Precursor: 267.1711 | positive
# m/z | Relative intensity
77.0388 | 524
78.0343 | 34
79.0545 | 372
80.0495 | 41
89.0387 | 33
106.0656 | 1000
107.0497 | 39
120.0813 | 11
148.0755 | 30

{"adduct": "[M+H]+", "formula": "C14H22N2O3", "smiles": "COCC(O)CN(C)Cc1cccc(NC(C)=O)c1", "instrument": "Bruker timsTOF Pro 2", "collision_energy": "60 eV", "ccs": "159.5"}
